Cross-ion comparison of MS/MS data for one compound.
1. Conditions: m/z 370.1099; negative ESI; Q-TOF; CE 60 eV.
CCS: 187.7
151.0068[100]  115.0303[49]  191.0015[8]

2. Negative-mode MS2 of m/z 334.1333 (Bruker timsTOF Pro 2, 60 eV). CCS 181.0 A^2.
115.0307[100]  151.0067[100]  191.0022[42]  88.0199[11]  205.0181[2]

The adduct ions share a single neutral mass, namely 335.1405 from 370.1099 as [M+Cl]-; 335.1406 from 334.1333 as [M-H]-.
Which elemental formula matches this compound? C17H22ClN3O2
Write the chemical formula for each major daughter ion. from the [M-H]- precursor, 191.0022 C9H4ClN2O-; 151.0067 C7H4ClN2-; 115.0307 C7H3N2-; 88.0199 C6H2N-
Assigned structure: N#Cc1ccc(NC(=O)CCN2CCCCC2CCO)cc1Cl
